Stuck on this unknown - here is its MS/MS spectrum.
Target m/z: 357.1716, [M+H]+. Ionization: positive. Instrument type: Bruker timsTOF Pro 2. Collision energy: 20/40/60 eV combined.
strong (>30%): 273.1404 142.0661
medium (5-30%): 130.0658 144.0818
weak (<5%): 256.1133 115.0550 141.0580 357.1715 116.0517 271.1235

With [M+H]+ as the ion type, we get M = 357.1716 - 1.0073 = 356.1643.
10 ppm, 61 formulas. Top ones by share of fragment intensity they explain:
C22H20N4O +1.7 ppm, 99%
C10H23F2N8O2P -1.8 ppm, 88%
C12H18F2N10O +2.8 ppm, 100%
C14H24N6O3S +3.5 ppm, 99%
C15H17FN10 +6.0 ppm, 99%
Fragment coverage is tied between C22H20N4O and C12H18F2N10O; the assignment is C22H20N4O (+1.7 ppm, RDBE 15).
Can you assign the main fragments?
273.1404 C19H17N2+, loss of C3H4N2O
256.1133 C19H14N+, loss of C3H7N3O
144.0818 C10H10N+, loss of C12H11N3O
142.0661 C10H8N+, loss of C12H13N3O
130.0658 C9H8N+, loss of C13H13N3O
115.0550 C9H7+, loss of C13H14N4O
The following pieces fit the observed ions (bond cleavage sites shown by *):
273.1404 *C1Cc2ccccc2CN1Cc1cccc2cccnc12
144.0818 *Cc1cccc2cccnc12
142.0661 *Cc1cccc2cccnc12
130.0658 *c1cccc2cccnc12
Confirmed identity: 8-{[3-(5-methyl-1,3,4-oxadiazol-2-yl)-1,2,3,4-tetrahydroisoquinolin-2-yl]methyl}quinoline, C22H20N4O, Cc1nnc(C2Cc3ccccc3CN2Cc2cccc3cccnc23)o1
